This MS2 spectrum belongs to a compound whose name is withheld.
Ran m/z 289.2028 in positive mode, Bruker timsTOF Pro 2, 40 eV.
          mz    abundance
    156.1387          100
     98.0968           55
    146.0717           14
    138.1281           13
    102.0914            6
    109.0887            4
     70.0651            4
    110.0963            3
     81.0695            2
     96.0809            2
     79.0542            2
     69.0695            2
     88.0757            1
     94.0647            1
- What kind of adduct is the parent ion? [M+H]+
- What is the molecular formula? C16H24N4O
- What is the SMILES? CC(O)CN1CCC(CN(C)c2ncccc2C#N)CC1
